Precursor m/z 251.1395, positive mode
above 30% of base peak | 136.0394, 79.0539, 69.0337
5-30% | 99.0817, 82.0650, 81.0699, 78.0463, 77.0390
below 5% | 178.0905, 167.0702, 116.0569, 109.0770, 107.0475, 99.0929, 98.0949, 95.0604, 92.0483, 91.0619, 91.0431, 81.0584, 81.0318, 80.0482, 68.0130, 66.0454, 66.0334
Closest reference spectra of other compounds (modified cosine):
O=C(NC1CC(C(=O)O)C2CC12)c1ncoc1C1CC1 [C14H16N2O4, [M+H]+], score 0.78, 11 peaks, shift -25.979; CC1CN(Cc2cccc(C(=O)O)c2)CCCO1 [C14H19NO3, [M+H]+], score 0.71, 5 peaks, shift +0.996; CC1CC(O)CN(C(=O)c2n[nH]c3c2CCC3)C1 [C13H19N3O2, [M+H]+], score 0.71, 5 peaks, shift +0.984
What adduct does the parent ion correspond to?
[M+H]+
Suggest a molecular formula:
C13H18N2O3
Q: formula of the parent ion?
C13H19N2O3+
Fragment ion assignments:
136.0394 C7H6NO2+, 81.0699 C6H9+, 79.0539 C6H7+, 78.0463 C6H6+, 69.0337 C4H5O+
Structural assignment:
CC(NC(=O)c1cc(C2CC2)on1)C1CCCO1
Instrument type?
Bruker timsTOF Pro 2
Which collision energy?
60 eV
Collision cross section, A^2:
157.3
